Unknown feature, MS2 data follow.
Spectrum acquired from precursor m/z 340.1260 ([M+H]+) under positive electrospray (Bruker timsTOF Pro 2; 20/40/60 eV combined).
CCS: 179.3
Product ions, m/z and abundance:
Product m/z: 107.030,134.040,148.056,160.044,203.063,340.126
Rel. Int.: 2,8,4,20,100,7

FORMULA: C19H15F2N3O
GROUPS: amide, benzene ring, pyrazole, aryl fluoride
SMILES: Cc1cc(C(=O)N2CCc3cc(F)ccc32)nn1-c1ccc(F)cc1
NAME: 5-fluoro-1-[1-(4-fluorophenyl)-5-methyl-1H-pyrazole-3-carbonyl]-2,3-dihydro-1H-indole
